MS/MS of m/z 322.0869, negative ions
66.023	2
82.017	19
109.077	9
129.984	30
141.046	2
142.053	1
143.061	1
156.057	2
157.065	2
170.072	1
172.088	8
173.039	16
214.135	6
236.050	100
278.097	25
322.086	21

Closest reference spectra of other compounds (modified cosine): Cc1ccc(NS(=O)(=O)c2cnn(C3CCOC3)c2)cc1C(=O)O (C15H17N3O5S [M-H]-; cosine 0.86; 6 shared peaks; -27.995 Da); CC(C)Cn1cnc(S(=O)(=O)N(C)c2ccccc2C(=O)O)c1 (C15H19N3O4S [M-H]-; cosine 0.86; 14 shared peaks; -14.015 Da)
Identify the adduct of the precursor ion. [M-H]-
Neutral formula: C14H17N3O4S
Which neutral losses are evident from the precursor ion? CO2 (carbon dioxide) to 278.097
Write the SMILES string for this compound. CC(C)n1cnc(S(=O)(=O)N(C)c2ccccc2C(=O)O)c1
Which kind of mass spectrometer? Bruker timsTOF Pro 2
Energy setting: 20/40/60 eV combined
CCS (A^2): 170.5
